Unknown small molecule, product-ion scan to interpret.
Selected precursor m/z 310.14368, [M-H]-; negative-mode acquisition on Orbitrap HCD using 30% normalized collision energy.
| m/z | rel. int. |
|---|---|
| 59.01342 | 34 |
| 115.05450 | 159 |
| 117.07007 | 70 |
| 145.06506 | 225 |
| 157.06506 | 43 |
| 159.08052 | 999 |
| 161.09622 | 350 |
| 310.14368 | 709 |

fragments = 161.09622 C11H13O-; 159.08052 C11H11O-; 145.06506 C10H9O-; 117.07007 C9H9-; 115.05450 C9H7-
formula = C19H21NO3
groups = amide, methoxy, benzene ring
smiles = c1ccccc1C1(C(=O)Nc2cccc(OC)c2)CCOCC1
